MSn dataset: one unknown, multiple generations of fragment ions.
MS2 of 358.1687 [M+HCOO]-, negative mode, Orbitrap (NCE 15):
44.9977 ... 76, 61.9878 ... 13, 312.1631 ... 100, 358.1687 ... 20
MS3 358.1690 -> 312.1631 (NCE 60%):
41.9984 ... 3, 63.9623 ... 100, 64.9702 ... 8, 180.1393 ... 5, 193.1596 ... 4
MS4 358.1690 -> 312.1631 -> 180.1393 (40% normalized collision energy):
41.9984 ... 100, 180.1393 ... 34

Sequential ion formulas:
C17H28NO5S- -(CH2O2)-> C16H26NO3S- -(C5H8O2S)-> C11H18NO-
Assigned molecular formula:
C16H27NO3S
Structure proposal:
O=C(NC1CCS(=O)(=O)CC1)C1CCC2CCCCC2C1
